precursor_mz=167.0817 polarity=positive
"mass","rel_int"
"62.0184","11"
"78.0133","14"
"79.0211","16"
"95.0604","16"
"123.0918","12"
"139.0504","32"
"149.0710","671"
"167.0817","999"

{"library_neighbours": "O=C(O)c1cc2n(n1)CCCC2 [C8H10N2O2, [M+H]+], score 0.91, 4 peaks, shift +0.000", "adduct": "[M+H]+", "formula": "C8H10N2O2", "fragments": "149.0710 C8H9N2O+, 139.0504 C6H7N2O2+", "groups": "carboxylic acid, pyrazole", "smiles": "Cn1nc(C(=O)O)cc1C1CC1", "name": "5-cyclopropyl-1-methyl-1h-pyrazole-3-carboxylic acid", "instrument": "Orbitrap ID-X", "collision_energy": "20% (normalized)"}
